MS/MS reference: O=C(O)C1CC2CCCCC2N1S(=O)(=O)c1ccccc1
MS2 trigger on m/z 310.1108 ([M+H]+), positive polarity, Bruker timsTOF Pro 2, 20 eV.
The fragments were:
Dominant (above 30% of base peak)	264.1060 [C14H18NO2S+]
Intermediate (5-30%)	107.0857 [C8H11+] 135.0808 [C9H11O+] 153.0917 [C9H13O2+] 310.1110 [C15H20NO4S+]
Minor (below 5%)	141.0008 [C6H5O2S+]
